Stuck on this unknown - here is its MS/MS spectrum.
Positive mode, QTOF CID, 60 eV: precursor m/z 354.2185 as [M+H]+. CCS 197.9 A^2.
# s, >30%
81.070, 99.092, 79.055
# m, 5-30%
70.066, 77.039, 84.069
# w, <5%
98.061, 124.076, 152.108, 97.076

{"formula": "C21H27N3O2", "smiles": "O=C(C1CC=CCC1)N1CCN(CC(=O)N2CCc3ccccc32)CC1"}
